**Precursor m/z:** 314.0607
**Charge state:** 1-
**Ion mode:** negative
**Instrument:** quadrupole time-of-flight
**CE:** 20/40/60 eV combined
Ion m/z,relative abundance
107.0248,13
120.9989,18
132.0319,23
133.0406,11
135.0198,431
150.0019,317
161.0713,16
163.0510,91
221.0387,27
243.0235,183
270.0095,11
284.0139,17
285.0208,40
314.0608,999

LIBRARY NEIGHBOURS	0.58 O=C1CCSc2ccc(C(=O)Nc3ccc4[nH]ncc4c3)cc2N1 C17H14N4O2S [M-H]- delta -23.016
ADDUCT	[M-H]-
FORMULA	C15H13N3O3S
SMILES	c1(-c2ccco2)nc(C(=O)Nc2ccc(=O)n(CC)c2)cs1
NAME	N-(1-ethyl-6-oxo-1,6-dihydropyridin-3-yl)-2-(furan-2-yl)-1,3-thiazole-4-carboxamide
